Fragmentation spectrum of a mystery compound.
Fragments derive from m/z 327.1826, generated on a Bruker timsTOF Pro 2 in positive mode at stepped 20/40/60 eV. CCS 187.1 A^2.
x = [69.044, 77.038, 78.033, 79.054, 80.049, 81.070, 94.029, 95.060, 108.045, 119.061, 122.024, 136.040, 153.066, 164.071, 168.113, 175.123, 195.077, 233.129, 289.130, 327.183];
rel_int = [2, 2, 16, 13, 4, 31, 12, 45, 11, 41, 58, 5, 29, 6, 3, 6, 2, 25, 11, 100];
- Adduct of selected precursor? [M+H]+
- Candidate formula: C18H22N4O2
- Key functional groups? amide; aniline nitrogen; pyridine
- Resolved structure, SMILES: O=C(NC1CCC(Nc2ccccn2)CC1)c1cc(C2CC2)no1
- Compound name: 3-cyclopropyl-N-[(1r,4r)-4-[(pyridin-2-yl)amino]cyclohexyl]-1,2-oxazole-5-carboxamide
